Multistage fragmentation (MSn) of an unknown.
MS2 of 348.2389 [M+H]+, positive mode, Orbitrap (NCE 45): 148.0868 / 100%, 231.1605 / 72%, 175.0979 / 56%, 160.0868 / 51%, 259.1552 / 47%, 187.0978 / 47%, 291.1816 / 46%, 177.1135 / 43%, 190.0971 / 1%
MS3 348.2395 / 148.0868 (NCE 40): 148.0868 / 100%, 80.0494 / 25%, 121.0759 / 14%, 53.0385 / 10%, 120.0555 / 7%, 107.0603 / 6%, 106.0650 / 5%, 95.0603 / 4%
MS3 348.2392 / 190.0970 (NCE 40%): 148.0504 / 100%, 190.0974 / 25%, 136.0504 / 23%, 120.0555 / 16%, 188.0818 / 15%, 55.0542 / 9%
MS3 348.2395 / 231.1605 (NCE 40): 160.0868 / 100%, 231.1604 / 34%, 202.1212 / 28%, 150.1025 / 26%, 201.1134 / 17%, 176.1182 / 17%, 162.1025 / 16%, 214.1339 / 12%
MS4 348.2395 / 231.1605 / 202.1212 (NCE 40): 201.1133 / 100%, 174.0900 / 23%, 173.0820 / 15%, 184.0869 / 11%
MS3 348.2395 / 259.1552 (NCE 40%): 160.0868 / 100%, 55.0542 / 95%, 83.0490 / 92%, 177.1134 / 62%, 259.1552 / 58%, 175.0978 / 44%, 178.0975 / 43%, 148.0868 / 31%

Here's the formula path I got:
C18H30N5O2+, minus C10H20N2O2 gives C8H10N3+
C18H30N5O2+, minus C8H18N2O gives C10H12N3O+
C18H30N5O2+, minus C5H11NO2 gives C13H19N4+, minus C2H5 gives C11H14N4+
C18H30N5O2+, minus C4H11NO gives C14H19N4O+
Assigned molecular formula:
C18H29N5O2
Structural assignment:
CCC(C)(OC)C(=O)N1CCc2nc(N3CCN(C)CC3)ncc2C1
